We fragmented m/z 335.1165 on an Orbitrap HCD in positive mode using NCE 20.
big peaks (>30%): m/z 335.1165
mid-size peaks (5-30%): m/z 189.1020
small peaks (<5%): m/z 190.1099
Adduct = [M+H]+
Neutral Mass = 334.1100
Candidate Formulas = C13H20FN2O5P (-0.5 ppm), C15H18N4O3S (-2.2 ppm), C8H24ClN6O2PS (-4.6 ppm); 37 CHNOPSFCl formulas within 5 ppm
Formula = C15H18N4O3S
Smiles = Cn1cc(S(=O)(=O)Nc2ccc(N3CCCCC3=O)cc2)cn1
